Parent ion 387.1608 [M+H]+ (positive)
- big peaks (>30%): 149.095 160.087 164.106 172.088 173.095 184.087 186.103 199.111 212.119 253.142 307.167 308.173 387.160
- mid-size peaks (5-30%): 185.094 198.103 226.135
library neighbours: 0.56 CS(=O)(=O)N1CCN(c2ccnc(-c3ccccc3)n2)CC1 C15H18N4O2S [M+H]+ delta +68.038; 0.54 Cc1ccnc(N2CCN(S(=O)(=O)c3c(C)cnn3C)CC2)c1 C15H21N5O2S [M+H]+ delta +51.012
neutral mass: 386.1525
formula: C18H22N6O2S
precursor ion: C18H23N6O2S+
smiles: Cc1ccc2ncnc(N3CCCC(c4n[nH]cc4NS(C)(=O)=O)C3)c2c1
name: N-{3-[1-(6-methylquinazolin-4-yl)piperidin-3-yl]-1H-pyrazol-4-yl}methanesulfonamide
instrument: Bruker timsTOF Pro 2
collision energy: 40 eV
ccs: 184.6
